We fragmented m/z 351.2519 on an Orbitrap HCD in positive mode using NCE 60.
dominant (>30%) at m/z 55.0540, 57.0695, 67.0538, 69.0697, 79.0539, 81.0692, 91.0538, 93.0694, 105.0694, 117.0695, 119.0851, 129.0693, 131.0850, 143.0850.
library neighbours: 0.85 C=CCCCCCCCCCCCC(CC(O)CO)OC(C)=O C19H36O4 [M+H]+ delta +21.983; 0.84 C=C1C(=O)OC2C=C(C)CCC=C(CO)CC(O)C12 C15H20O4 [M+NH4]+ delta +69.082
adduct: [M+H-H2O]+
neutral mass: 368.2563
formula: C21H36O5
fragments: 131.0850 C10H11+, 105.0694 C8H9+, 93.0694 C7H9+, 91.0538 C7H7+, 79.0539 C6H7+
diagnostic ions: 57.0695 = butyl cation
class: Fatty Acyls / Eicosanoids
smiles: CCCCCC(C)(O)C=CC1C(O)CC(O)C1CC=CCCCC(=O)O
name: Carboprost
